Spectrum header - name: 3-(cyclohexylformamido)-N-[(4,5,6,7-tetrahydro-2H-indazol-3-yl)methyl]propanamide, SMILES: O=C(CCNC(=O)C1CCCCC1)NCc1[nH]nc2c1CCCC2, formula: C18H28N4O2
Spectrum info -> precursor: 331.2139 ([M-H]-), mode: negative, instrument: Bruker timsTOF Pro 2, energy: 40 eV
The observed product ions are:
70.0304; 7
126.0923; 100
179.1187; 13
197.1282; 19
204.1145; 3
Collision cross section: 183.7
